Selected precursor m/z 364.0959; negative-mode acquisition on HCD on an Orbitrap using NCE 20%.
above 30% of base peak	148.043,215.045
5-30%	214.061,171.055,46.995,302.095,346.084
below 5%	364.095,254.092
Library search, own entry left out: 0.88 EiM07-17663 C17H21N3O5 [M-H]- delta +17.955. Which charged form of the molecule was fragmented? [M-H]-. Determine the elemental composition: C16H19N3O5S. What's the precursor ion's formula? C16H18N3O5S-. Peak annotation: 215.045 C11H7N2O3-, 214.061 C11H8N3O2-, 171.055 C10H7N2O-, 148.043 C5H10NO2S-, 46.995 CH3S-. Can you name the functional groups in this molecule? carboxylic acid, amide, thioether, benzene ring, pyrimidine. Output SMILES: OC(=O)C(CCSC)NC(=O)C(C)n1c(=O)[nH]c2ccccc2c1=O. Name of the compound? EiM07-17664.
